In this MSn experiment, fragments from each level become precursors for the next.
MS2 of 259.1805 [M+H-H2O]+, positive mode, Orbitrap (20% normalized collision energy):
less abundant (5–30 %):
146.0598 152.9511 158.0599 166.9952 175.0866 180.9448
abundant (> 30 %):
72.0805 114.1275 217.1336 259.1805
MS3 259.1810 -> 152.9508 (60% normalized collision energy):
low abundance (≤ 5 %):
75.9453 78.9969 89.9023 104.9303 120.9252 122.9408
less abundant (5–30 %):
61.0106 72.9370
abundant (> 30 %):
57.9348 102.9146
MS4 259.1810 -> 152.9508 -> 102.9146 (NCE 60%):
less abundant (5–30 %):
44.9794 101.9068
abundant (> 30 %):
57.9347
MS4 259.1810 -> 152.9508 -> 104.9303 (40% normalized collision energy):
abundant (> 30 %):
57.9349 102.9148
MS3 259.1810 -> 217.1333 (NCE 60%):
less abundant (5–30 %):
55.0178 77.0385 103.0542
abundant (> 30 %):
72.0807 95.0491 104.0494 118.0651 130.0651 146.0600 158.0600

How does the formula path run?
C16H23N2O+ -(C3H6)-> C13H17N2O+
Write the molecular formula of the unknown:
C16H24N2O2
Proposed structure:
COc1ccc(C2C(CNC(C)=O)CCCN2C)cc1
